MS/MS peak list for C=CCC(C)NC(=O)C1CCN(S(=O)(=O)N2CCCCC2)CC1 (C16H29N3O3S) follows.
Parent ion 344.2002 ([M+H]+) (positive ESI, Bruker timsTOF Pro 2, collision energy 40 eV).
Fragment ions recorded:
MAJOR (>30%): 82.0662 [C5H8N+], 84.0819 [C5H10N+], 163.0543, 189.0702, 191.0492, 259.1122 [C11H19N2O3S+] | MODERATE (5-30%): 86.0974 [C5H12N+], 111.0925 [C6H11N2+], 112.0765 [C6H10NO+], 146.0278 [C5H8NO2S+], 148.0435 [C5H10NO2S+], 177.0698, 188.0747 [C8H14NO2S+], 195.1497 [C11H19N2O+], 216.0695 [C9H14NO3S+], 231.1172 [C10H19N2O2S+]
Collision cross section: 178.5
